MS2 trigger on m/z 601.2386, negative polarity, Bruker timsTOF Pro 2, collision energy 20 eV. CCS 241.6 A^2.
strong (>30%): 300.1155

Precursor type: [2M-H]-. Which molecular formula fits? C16H16FN3O2.
